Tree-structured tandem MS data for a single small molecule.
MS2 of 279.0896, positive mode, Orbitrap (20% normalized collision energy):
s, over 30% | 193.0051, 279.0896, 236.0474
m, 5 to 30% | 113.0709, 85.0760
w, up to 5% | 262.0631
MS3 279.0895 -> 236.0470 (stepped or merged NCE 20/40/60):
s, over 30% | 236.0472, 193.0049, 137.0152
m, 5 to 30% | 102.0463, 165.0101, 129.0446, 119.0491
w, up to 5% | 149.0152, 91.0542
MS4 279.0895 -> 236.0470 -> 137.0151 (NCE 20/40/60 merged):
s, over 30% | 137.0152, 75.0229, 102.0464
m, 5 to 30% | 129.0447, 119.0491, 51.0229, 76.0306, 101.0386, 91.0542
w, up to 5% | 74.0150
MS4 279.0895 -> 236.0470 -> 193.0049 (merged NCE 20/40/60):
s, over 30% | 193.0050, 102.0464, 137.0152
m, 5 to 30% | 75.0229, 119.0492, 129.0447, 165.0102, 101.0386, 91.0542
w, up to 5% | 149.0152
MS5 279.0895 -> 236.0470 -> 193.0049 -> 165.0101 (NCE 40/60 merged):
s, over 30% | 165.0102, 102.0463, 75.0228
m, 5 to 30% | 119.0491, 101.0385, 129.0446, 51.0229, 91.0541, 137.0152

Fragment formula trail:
C14H16ClN2O2+ -(C2H5N)-> C12H11ClNO2+ -(C4H5NO2)-> C8H6Cl+
C14H16ClN2O2+ -(C2H5N)-> C12H11ClNO2+ -(C2H5N)-> C10H6ClO2+ -(CO)-> C9H6ClO+
Precursor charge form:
[M+H]+
Which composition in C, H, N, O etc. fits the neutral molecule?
C14H15ClN2O2
Annotation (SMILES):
Cc1c(C(=O)N2CCNCC2)oc2c(Cl)cccc12
